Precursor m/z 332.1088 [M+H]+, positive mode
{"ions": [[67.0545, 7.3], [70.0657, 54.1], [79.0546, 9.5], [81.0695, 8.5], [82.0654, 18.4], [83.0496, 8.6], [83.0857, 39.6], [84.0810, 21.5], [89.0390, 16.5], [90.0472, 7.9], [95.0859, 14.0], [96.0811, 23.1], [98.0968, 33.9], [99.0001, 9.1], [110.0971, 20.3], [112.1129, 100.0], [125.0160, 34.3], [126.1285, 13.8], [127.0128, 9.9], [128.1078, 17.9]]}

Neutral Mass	331.1009
Candidate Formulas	C14H14FN7S (-0.1 ppm), C12H23ClFNO4S (-1.5 ppm), C15H22ClNO3S (+1.9 ppm), C12H26ClNO3S2 (-8.3 ppm); 65 CHNOPSFCl formulas within 10 ppm
Formula	C15H22ClNO3S
Diagnostic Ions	125.0160 = chlorobenzyl
Smiles	Cc1cccc(Cl)c1S(=O)(=O)N1CCCC(CCO)CC1
Instrument	Bruker timsTOF Pro 2
Collision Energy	60 eV
Ccs	167.9
